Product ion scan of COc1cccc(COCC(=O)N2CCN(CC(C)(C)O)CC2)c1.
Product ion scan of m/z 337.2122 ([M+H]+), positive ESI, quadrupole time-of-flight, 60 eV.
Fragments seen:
dominant, above 30% of base peak: m/z 91.054 [C7H7+] / 121.065 [C8H9O+]
intermediate, 5-30%: m/z 65.039 [C5H5+] / 77.039 [C6H5+] / 78.046 [C6H6+] / 106.042 [C7H6O+]
minor, below 5%: m/z 83.060 [C4H7N2+]
